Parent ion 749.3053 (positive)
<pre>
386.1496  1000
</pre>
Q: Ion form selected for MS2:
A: [2M+Na]+
Q: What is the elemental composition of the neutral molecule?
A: C21H21N3O3
Q: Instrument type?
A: Bruker timsTOF Pro 2
Q: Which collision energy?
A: stepped 20/40/60 eV
Q: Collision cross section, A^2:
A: 270.2
